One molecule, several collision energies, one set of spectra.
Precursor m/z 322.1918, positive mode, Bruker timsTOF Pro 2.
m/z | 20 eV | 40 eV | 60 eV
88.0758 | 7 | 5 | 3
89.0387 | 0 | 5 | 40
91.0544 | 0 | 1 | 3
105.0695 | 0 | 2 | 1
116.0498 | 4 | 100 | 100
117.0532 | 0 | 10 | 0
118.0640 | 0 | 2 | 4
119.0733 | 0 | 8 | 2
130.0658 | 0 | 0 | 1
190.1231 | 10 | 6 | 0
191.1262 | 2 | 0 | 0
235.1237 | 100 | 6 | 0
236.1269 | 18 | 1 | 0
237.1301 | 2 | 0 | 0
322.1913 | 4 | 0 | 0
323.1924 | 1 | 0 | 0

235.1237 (C16H15N2+) is most intense at low collision energy but is overtaken by 116.0498 (C8H6N+) at high collision energy.
{"adduct": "[M+H]+", "fragments": "235.1237 C16H15N2+, 116.0498 C8H6N+, 89.0387 C7H5+", "formula": "C20H23N3O", "smiles": "N#Cc1cccc(CNCC(c2ccccc2)N2CCOCC2)c1"}
